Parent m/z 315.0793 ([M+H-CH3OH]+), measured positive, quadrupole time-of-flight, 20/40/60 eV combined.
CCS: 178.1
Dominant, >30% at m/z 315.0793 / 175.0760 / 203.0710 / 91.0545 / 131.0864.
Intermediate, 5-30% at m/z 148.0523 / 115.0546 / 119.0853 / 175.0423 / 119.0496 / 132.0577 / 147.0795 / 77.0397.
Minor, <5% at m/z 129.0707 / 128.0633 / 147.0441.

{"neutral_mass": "346.0987", "precursor_ion": "C16H15N2O3S+", "fragments": "203.0710 C12H11O3+, 175.0760 C11H11O2+, 148.0523 C9H8O2+, 131.0864 C10H11+, 115.0546 C9H7+", "diagnostic_ions": "77.0397 = phenyl", "formula": "C17H18N2O4S", "rdbe": "10", "groups": "methoxy, benzene ring", "smiles": "CCCc1cc(=O)oc2cc(Oc3nc(C(C)OC)ns3)ccc12"}
